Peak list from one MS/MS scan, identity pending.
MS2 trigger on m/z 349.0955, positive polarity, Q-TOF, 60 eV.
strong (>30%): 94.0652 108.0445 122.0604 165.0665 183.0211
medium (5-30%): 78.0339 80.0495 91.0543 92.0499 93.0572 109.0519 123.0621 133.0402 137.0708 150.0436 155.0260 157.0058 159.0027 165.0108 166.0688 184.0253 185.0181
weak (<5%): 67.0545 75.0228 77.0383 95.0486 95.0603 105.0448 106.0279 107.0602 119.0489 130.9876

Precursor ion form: [M+H]+. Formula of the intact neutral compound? C17H17ClN2O4. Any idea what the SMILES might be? c1c(CC(=O)NCc2ccc(OC)nc2)cc2c(c1Cl)OCCO2.
